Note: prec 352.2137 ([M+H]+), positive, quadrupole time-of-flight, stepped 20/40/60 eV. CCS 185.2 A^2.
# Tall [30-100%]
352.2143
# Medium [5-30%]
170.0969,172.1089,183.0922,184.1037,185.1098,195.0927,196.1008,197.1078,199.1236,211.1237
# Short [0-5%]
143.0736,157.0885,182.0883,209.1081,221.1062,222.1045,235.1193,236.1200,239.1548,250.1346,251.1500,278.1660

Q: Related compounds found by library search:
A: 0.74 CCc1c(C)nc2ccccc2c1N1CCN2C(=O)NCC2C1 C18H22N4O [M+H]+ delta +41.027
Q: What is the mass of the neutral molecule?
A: 351.2059
Q: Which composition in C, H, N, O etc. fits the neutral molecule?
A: C20H25N5O
Q: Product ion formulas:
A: 211.1237 C14H15N2+; 197.1078 C13H13N2+; 183.0922 C12H11N2+
Q: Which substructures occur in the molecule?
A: methoxy; benzene ring; pyridine; pyrrolidine
Q: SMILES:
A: c1(N2CC(OC)C(c3cn(C)nn3)C2)c(CC)c(C)nc2ccccc12
